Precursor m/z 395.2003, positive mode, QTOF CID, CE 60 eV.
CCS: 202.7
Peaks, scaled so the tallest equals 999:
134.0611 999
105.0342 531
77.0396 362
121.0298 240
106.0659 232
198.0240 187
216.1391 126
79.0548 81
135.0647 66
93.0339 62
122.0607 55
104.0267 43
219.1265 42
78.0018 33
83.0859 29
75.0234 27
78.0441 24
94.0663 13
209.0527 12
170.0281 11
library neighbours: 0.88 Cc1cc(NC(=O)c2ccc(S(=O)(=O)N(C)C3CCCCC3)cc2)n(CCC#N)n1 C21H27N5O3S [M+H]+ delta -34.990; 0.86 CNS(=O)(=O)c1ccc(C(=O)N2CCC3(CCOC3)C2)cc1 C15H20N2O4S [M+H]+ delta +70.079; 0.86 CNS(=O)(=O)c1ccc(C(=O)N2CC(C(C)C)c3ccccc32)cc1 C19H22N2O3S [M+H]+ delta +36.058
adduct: [M+H]+
neutral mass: 394.1926
formula: C20H30N2O4S
diagnostic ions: 105.0342 = benzoyl, 77.0396 = phenyl
smiles: C1CCCCC1N(C)S(=O)(=O)c1ccc(C(=O)N2CCCOC(C)C2)cc1
